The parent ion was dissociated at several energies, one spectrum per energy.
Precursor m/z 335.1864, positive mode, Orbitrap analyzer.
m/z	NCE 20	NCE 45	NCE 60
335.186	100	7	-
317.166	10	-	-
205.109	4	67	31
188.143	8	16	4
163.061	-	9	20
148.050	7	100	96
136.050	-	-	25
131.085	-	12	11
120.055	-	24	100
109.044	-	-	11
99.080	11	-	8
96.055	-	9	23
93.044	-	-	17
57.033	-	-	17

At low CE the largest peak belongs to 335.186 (C20H23N4O+); by high CE, 120.055 (C6H6N3+) is largest.
adduct	[M+H]+
formula	C20H22N4O
smiles	CCCN(C(=O)c1ccc2nncn2c1)C1CCc2ccccc2C1
